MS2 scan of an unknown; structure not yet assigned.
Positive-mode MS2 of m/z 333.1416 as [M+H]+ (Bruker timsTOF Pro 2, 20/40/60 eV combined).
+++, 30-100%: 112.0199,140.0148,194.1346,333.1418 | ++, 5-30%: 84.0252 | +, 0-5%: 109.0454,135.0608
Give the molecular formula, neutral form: C18H18F2N2O2. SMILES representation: C1CC(Cc2cccc(F)c2)CCN1C(=O)c1cc(F)cnc1O.
